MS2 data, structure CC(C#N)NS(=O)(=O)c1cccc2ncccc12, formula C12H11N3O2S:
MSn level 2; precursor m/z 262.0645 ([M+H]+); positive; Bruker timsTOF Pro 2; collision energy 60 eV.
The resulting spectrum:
strong (>30%): 102.0467 129.0577 [C9H7N+]
medium (5-30%): 78.0463 103.0456 117.0578 128.0498 [C9H6N+]
weak (<5%): 76.0309 101.0387
Ion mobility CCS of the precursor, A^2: 154.4
